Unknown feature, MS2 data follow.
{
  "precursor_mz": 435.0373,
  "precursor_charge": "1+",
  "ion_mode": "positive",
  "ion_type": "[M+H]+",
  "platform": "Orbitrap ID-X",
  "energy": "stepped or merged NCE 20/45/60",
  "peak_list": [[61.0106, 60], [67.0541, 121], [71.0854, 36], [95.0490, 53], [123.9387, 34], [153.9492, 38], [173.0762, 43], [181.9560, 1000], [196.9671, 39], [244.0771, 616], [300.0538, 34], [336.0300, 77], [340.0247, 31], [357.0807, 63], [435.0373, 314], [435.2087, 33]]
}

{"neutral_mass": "434.0297", "precursor_ion": "C17H13Cl2N6O4+", "formula": "C17H12Cl2N6O4", "rdbe": "14", "class": "Organooxygen compounds / Ethers", "groups": "nitrile, benzene ring, aryl chloride", "smiles": "O=c1[nH]nc(Oc2c(Cl)cc(-n3nc(C#N)c(=O)[nH]c3=O)cc2Cl)cc1C(C)C", "name": "Resmetirom"}
